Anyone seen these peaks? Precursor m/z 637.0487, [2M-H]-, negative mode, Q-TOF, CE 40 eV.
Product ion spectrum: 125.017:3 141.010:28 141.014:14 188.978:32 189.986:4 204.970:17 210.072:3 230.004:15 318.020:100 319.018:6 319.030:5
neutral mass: 319.0281
formula: C12H14ClNO5S
fragments: 230.004 C9H9ClNO2S-, 188.978 C7H6ClO2S-, 125.017 C7H6Cl-
groups: carboxylic acid, sulfonamide, benzene ring, morpholine, aryl chloride
smiles: Cc1ccc(Cl)cc1S(=O)(=O)N1CCOCC1C(=O)O
